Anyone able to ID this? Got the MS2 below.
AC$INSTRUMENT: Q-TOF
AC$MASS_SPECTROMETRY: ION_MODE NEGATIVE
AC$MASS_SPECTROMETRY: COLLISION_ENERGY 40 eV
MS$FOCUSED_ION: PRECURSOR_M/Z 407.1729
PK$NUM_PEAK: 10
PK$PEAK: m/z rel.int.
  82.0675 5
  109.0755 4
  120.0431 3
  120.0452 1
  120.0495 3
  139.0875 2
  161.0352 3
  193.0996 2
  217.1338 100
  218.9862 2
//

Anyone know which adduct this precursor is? [M-H]-. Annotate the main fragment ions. 217.1338 C13H17N2O-; 109.0755 C6H9N2-; 82.0675 C5H8N-. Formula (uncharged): C22H24N4O4. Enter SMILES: C1C(CNC(=O)c2ccccc2)CCCN1C(=O)CCc1nc(-c2ccoc2)no1.
